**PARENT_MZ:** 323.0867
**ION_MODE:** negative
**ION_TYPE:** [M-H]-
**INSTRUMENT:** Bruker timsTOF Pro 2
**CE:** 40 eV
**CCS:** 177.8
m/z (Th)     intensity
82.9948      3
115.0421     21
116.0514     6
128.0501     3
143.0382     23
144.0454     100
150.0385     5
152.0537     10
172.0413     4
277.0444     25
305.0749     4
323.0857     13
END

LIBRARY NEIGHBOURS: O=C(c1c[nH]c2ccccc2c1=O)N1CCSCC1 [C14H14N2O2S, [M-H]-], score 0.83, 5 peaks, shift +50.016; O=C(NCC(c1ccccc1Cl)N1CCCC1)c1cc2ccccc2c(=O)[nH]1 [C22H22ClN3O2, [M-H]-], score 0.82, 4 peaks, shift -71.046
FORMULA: C18H16N2O2S
PRECURSOR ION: C18H15N2O2S-
FRAGMENTS: 277.0444 C16H9N2OS-; 144.0454 C9H6NO-; 143.0382 C9H5NO-
NAME: 3-[2-(thiophen-3-yl)pyrrolidine-1-carbonyl]-1,2-dihydroquinolin-2-one
SMILES: O=C(c1cc2ccccc2[nH]c1=O)N1CCCC1c1ccsc1
